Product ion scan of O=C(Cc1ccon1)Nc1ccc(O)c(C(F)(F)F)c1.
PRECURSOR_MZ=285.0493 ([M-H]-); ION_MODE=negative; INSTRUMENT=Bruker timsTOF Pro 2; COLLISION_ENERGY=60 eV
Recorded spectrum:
- high (>30%): 68.014 [C3H2NO-], 86.004 [C6N-], 100.019 [C7H2N-], 106.010, 118.010, 126.016 [C6H2F2N-], 126.035, 154.011 [C7H2F2NO-], 167.020, 182.006 [C8H2F2NO2-]
- mid (5-30%): 76.019 [C5H2N-], 88.019 [C6H2N-], 108.026, 134.005 [C7HFNO-], 148.021, 155.021
